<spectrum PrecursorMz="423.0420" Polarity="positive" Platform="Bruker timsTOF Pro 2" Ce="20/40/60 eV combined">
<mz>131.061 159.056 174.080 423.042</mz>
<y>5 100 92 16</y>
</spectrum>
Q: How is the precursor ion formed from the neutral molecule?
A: [M+H]+
Q: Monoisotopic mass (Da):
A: 422.0339
Q: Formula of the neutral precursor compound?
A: C18H15ClN2O6S
Q: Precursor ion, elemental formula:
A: C18H16ClN2O6S+
Q: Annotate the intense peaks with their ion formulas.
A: 159.056 C9H7N2O+
Q: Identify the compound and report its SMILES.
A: c1cc(OCC(=O)O)c(Cl)cc1S(=O)(=O)Nc1ccc(OC)c2cccnc12
